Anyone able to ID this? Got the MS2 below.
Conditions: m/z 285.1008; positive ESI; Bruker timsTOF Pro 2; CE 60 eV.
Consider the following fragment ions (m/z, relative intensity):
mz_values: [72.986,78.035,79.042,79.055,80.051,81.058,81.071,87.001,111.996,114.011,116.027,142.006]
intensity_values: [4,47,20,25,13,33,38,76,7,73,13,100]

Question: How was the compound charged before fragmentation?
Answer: [M+H]+
Question: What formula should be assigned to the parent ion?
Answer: C13H18ClN2O3+
Question: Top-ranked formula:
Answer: C13H17ClN2O3
Question: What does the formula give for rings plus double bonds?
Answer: 6
Question: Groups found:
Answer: carboxylic acid; amide; aryl chloride
Question: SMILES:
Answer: Cn1cc(Cl)cc1C(=O)NC1CCC(C(=O)O)CC1
